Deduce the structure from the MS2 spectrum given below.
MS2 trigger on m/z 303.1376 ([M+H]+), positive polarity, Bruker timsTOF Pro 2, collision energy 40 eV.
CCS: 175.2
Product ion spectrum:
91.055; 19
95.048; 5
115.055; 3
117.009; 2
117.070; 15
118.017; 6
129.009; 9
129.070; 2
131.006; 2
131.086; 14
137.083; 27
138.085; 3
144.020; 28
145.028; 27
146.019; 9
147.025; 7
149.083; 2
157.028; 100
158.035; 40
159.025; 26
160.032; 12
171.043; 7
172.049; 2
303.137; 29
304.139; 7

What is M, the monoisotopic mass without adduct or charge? 302.1298. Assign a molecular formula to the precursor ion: C16H20ClN4+. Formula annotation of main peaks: 158.035 C5H7ClN4+; 157.028 C5H6ClN4+; 145.028 C4H6ClN4+; 144.020 C4H5ClN4+; 137.083 C6H9N4+; 131.086 C10H11+; 117.070 C9H9+; 91.055 C7H7+. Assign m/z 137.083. C6H9N4+. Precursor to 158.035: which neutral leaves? C11H13. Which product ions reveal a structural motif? 91.055 = benzyl/tropylium. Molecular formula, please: C16H19ClN4. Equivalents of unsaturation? 9. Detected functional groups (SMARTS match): benzene ring, piperidine, pyrimidine, aryl chloride. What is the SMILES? CC1CC(c2ccccc2)CCN1c1ncnc(N)c1Cl.
